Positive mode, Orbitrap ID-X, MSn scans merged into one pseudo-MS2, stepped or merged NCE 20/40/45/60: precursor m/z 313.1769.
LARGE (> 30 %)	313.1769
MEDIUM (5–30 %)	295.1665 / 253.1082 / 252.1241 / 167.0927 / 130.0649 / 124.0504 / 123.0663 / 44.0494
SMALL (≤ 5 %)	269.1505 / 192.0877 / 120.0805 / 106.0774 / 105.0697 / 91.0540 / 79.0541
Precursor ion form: [M+H]+. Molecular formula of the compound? C16H20N6O. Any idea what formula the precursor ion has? C16H21N6O+. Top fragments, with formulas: 295.1665 C16H19N6+; 252.1241 C14H14N5+; 44.0494 C2H6N+. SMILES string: Cc1cc(C)cc(Nc2nc(NCCO)c3cnn(C)c3n2)c1.
